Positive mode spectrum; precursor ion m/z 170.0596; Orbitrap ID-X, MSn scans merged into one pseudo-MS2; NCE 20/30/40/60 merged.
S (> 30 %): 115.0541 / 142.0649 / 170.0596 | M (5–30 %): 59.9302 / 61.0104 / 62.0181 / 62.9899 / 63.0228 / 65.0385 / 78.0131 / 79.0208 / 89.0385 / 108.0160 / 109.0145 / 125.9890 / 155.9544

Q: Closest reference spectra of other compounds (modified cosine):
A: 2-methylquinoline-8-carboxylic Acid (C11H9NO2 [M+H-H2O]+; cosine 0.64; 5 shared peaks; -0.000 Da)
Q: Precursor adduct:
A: [M+H-H2O]+
Q: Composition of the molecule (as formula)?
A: C11H9NO2
Q: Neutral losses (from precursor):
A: CO (carbon monoxide) to 142.0649
Q: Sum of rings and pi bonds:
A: 8
Q: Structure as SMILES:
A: O=C(O)c1cnc2ccccc2c1C
